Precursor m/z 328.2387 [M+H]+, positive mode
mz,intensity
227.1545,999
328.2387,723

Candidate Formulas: C20H29N3O (+1.1 ppm), C18H34NO2P (-3.9 ppm), C10H30FN9S (-4.5 ppm); 7 CHNOPSFCl formulas within 5 ppm
Formula: C20H29N3O
Precursor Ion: C20H30N3O+
Smiles: [nH]1cc(C2CCN(C(C)C(=O)NC(C)CC)CC2)c2ccccc12
Instrument: Orbitrap ID-X
Collision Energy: NCE 20
